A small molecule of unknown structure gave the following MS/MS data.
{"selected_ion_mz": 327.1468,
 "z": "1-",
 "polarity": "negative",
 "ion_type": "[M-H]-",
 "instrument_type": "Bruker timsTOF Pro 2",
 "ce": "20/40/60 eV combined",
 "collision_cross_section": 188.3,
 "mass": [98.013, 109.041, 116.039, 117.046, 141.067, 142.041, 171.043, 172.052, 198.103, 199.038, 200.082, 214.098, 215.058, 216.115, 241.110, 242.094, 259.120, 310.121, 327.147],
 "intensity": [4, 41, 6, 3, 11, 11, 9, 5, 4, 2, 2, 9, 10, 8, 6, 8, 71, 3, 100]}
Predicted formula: C17H20N4O3
What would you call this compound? 2-{[3-(5-cyclopropyl-1,2,4-oxadiazol-3-yl)phenyl]formamido}-3-methylbutanamide
Structure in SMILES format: CC(C)C(NC(=O)c1cccc(-c2noc(C3CC3)n2)c1)C(N)=O
